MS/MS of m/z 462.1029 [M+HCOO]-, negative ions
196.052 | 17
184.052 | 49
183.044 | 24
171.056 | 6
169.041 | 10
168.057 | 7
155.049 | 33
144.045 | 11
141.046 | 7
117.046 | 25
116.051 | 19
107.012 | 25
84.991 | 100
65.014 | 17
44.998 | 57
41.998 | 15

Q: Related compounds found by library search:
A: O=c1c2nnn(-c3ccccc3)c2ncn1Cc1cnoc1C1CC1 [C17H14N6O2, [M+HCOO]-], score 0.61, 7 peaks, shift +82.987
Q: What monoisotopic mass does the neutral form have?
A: 417.1049
Q: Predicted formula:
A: C19H14F3N5O3
Q: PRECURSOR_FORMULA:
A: C20H15F3N5O5-
Q: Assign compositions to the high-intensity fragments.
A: 84.991 CF3O-, 41.998 CNO-
Q: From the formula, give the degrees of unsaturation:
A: 14
Q: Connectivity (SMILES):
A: O=c1c2nnn(-c3ccccc3)c2ncn1CC(O)c1ccc(OC(F)(F)F)cc1
Q: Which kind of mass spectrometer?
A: Orbitrap ID-X
Q: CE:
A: 60% (normalized)
